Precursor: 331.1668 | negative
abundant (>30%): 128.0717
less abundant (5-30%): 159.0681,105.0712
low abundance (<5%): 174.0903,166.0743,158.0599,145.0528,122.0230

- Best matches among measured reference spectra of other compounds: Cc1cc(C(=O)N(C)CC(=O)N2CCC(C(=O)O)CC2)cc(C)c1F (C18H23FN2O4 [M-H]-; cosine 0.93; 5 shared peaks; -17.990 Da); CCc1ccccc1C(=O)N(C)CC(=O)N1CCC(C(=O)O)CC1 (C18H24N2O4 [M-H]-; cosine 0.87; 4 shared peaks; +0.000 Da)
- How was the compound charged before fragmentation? [M-H]-
- What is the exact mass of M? 332.1736
- Molecular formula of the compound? C18H24N2O4
- Main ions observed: 166.0743 C8H10N2O2-; 128.0717 C6H10NO2-; 105.0712 C8H9-
- Exam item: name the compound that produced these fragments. 1-{2-[1-(2,5-dimethylphenyl)-N-methylformamido]acetyl}piperidine-4-carboxylic acid
- What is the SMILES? Cc1ccc(C)c(C(=O)N(C)CC(=O)N2CCC(C(=O)O)CC2)c1
- Instrument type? Bruker timsTOF Pro 2
- CE: 60 eV
- CCS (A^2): 185.8
